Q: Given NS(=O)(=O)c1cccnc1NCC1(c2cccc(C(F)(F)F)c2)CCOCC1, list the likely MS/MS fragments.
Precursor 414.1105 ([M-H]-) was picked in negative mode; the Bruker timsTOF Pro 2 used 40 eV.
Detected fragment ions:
STRONG | 229.0852 [C12H12F3O-]
MEDIUM | 157.0077 [C5H5N2O2S-], 184.0186 [C6H6N3O2S-], 414.1106 [C18H19F3N3O3S-], 227.0688 [C12H10F3O-], 209.0778 [C12H11F2O-], 179.0681 [C11H9F2-]
WEAK | 199.0740 [C11H10F3-], 189.0719 [C12H10FO-], 93.0447 [C5H5N2-]
